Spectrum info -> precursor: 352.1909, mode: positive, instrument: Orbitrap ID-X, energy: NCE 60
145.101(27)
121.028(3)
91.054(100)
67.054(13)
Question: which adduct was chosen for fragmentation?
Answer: [M+H]+
Question: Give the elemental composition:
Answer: C22H25NO3
Question: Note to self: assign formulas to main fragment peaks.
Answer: 145.101 C11H13+; 91.054 C7H7+; 67.054 C5H7+
Question: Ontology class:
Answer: Benzene and substituted derivatives / Phenylacetamides
Question: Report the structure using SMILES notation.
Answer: CC(NC(=O)C1(c2ccccc2)CCCC1)C1COc2ccccc2O1
